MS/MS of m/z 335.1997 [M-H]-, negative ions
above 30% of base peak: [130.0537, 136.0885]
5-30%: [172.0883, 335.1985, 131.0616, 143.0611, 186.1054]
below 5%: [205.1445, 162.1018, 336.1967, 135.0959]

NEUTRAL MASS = 336.2062
CANDIDATE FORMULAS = C19H24N6 (+2.2 ppm), C18H29ClN4 (-3.3 ppm), C18H28N2O4 (+6.2 ppm), C18H31F3S (-8.6 ppm); 25 CHNOPSFCl formulas within 10 ppm
FORMULA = C19H24N6
SMILES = CCc1nc(C)cc(N2CCN(Cc3nc4ccccc4[nH]3)CC2)n1
INSTRUMENT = Bruker timsTOF Pro 2
COLLISION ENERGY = 40 eV
CCS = 195.2
